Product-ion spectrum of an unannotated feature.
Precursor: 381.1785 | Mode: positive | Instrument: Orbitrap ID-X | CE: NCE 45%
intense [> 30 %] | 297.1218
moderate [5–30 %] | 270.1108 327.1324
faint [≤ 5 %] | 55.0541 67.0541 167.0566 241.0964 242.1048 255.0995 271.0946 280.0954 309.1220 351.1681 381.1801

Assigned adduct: [M+H]+. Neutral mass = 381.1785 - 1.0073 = 380.1712 Da.
Candidates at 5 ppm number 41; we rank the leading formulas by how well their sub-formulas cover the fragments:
C18H20N8O2 +0.8 ppm, 100%
C15H21FN8O3 -2.2 ppm, 100%
C20H23F3N2O2 +0.2 ppm, 99%
C16H33N2O2PS2 -2.3 ppm, 99%
Rather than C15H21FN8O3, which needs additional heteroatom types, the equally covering C18H20N8O2 is selected (+0.8 ppm, RDBE 13).
Product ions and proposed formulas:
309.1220 C14H13N8O+, loss of C4H8O
297.1218 C13H13N8O+, loss of C5H8O
What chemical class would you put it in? Purines and purine derivatives
It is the C18H20N8O2 compound drawn as Cc1cc2ncnn2cc1Nc1ncc2c(n1)n(C1CCOCC1)c(=O)n2C.
